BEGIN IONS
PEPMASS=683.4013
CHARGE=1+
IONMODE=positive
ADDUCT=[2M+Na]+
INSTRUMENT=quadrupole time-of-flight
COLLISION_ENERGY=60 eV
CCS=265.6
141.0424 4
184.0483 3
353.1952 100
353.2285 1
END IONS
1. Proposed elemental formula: C18H26N4O2
2. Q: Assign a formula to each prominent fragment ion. 353.1952 C18H26N4NaO2+; 184.0483 C8H7N3NaO+
3. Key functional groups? alcohol, secondary amine, pyridine
4. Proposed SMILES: Cc1ccnc(-c2noc(CNC(CCO)C3CCCCC3)n2)c1
